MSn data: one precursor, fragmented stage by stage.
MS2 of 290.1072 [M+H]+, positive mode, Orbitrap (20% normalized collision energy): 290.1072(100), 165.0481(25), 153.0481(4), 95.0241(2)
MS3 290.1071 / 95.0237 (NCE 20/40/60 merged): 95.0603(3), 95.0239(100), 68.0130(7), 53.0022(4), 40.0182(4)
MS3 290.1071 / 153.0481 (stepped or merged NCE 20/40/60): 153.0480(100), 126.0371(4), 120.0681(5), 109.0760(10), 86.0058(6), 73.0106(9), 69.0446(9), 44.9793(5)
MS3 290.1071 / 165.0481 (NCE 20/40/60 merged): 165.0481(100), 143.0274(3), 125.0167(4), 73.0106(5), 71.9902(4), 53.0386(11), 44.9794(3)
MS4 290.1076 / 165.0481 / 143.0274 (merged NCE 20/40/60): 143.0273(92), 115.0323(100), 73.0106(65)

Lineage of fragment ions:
C13H16N5OS+, minus C9H13N3S gives C4H3N2O+
C13H16N5OS+, minus C6H7N3O gives C7H9N2S+
C13H16N5OS+, minus C5H7N3O gives C8H9N2S+
Provide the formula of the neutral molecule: C13H15N5OS. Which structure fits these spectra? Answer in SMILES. s1c(C)cn2c(CN(C)C(=O)c3cn[nH]c3)c(C)nc12.
